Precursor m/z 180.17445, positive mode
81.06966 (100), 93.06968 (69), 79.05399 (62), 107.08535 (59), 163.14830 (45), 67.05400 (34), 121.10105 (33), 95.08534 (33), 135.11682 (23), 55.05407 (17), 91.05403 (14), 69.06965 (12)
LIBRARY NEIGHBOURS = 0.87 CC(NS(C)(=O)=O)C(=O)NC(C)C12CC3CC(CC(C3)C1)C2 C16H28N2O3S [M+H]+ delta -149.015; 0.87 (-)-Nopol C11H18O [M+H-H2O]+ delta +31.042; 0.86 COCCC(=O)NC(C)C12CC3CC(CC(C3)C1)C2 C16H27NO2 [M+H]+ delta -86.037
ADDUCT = [M+H]+
NEUTRAL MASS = 179.1674
CANDIDATE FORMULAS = C12H21N (-1.3 ppm)
FORMULA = C12H21N
CLASS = Amines
SMILES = CC(N)C12CC3CC(CC(C3)C1)C2
NAME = rimantadine
INSTRUMENT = Orbitrap ID-X
COLLISION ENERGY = NCE 60%
